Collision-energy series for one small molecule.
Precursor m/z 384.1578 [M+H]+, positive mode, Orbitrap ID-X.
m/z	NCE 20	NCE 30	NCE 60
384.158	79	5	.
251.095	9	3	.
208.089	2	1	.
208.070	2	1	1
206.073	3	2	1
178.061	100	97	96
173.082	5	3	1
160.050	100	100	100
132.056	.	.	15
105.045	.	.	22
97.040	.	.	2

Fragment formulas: 160.050 C8H6N3O+, 132.056 C7H6N3+, 105.045 C6H5N2+. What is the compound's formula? C20H22ClN5O. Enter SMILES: Cc1ccc(Cl)cc1N1CCC(CNC(=O)c2c(C)nn3cccnc23)C1.
